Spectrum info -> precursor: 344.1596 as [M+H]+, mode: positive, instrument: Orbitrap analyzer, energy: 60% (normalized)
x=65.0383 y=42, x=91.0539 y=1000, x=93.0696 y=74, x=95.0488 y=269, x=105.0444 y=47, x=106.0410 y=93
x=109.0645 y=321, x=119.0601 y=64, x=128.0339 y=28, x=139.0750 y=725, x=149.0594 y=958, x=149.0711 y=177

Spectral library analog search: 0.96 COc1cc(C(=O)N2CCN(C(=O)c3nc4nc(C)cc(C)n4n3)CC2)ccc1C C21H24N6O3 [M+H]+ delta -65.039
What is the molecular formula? C18H21N3O4
Which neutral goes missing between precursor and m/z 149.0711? C10H13NO3
Putative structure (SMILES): COc1cc(C(=O)N2CCN(C(=O)c3ncoc3C)CC2)ccc1C
